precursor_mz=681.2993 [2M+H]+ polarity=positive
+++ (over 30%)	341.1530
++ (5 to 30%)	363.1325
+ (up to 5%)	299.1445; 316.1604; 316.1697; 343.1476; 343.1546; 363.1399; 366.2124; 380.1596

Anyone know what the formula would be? C16H24N2O4S
Precursor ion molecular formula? C32H49N4O8S2+
Assigned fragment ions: 341.1530 C16H25N2O4S+
Which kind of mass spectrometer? Bruker timsTOF Pro 2
CE: 20 eV
CCS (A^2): 257.0
